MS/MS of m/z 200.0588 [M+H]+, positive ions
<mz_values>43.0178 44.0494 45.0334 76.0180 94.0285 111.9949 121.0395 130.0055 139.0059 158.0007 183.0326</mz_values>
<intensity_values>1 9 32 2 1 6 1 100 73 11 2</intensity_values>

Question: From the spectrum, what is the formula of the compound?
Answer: C8H10ClN3O
Question: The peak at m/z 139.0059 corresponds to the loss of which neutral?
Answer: C2H7NO
Question: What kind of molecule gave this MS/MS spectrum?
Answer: Pyridinecarboxylic acids and derivatives
Question: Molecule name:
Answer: Lazabemide
Question: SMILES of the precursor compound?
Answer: NCCNC(=O)c1ccc(Cl)cn1
Question: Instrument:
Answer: Orbitrap ID-X
Question: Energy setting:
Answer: 60% (normalized)
